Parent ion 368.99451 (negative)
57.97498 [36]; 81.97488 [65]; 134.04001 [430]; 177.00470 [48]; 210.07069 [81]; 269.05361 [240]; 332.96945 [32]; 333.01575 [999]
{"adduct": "[M+Cl]-", "formula": "C15H11FN2O2S2", "fragments": "333.01575 C15H10FN2O2S2-", "neutral_losses": "ClH (hydrogen chloride) to 333.01575", "rdbe": "11", "smiles": "NS(=O)(=O)c1ccc(-c2sncc2-c2ccc(F)cc2)cc1", "instrument": "Orbitrap ID-X", "collision_energy": "merged NCE 15/20/60"}
